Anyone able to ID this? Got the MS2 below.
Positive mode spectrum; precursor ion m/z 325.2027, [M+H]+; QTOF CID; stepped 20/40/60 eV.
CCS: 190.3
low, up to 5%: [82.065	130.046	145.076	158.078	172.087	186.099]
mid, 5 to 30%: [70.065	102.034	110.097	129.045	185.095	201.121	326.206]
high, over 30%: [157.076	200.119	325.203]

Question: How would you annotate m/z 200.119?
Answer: C12H14N3+
Question: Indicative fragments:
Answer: 70.065 = pyrrolinium (proline/pyrrolidine immonium)
Question: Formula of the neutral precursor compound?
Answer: C19H24N4O
Question: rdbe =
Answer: 10
Question: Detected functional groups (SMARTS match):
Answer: amide; tertiary amine; aniline nitrogen; nitrile; benzene ring; piperidine; piperazine
Question: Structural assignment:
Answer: N#Cc1ccc(N2CCN(C(=O)C34CCCN(CC3)C4)CC2)cc1
